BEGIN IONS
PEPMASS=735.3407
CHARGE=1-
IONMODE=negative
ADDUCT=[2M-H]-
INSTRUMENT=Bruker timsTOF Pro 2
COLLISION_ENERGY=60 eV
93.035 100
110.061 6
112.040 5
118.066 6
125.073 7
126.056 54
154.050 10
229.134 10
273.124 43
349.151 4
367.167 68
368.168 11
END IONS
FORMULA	C21H24N2O4
SMILES	O=C(CN1CCCC1C(=O)O)NCc1ccccc1COc1ccccc1
